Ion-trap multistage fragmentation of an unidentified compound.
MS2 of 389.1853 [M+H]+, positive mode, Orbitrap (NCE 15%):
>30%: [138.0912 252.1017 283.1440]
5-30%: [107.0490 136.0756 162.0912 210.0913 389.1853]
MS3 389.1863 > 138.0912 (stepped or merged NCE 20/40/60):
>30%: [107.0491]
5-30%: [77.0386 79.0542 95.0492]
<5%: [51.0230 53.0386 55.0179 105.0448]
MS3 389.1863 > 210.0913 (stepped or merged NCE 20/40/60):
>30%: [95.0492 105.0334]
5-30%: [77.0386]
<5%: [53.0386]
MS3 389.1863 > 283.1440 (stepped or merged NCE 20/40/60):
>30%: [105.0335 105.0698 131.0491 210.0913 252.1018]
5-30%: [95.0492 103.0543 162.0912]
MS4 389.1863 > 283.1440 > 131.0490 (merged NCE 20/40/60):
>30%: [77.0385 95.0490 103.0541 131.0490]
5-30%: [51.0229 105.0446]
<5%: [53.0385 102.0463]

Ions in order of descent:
C24H25N2O3+ -(C16H13NO2)-> C8H12NO+
C24H25N2O3+ -(C10H13NO2)-> C14H12NO+
C24H25N2O3+ -(C7H6O)-> C17H19N2O2+ -(C8H12N2O)-> C9H7O+
1. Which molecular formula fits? C24H24N2O3
2. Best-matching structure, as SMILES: C(c1ccc(O)cc1)N(C)C(=O)CC(NC(=O)c1ccccc1)c1ccccc1
